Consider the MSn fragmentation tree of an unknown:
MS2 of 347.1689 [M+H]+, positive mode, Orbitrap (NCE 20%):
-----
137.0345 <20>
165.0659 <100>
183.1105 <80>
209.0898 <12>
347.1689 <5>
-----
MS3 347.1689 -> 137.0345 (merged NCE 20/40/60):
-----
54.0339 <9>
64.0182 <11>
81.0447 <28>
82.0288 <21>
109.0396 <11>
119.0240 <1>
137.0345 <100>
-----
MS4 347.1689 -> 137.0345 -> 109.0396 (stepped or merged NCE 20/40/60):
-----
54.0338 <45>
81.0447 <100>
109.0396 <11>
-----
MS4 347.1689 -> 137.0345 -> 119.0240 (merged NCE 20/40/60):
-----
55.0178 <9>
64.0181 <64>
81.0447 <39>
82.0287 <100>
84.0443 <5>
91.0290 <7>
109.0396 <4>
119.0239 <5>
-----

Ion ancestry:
C15H22F3N4O2+ -(C9H17F3N2)-> C6H5N2O2+ -(CO)-> C5H5N2O+
C15H22F3N4O2+ -(C9H17F3N2)-> C6H5N2O2+ -(H2O)-> C6H3N2O+
Assigned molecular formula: C15H21F3N4O2
In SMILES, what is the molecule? CC1CN(C(=O)Nc2cccnc2OCC)CCN1CC(F)(F)F
